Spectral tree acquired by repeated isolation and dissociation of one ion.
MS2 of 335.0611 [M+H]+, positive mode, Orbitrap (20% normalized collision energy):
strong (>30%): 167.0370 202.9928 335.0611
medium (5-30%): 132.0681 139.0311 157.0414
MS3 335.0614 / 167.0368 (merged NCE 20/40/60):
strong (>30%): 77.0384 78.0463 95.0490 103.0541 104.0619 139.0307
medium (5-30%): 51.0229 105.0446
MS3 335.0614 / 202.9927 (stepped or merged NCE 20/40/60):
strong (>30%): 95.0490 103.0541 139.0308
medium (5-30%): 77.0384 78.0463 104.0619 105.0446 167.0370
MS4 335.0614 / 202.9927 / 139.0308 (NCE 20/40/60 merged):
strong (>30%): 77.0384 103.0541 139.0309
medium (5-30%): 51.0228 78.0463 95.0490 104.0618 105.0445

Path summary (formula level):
C16H16ClN2O2S+, minus C8H8N2 gives C8H8ClO2S+, minus O2S gives C8H8Cl+
FORMULA: C16H15ClN2O2S
SMILES: Cc1cc(S(=O)(=O)n2c(C)nc3ccccc32)c(C)cc1Cl
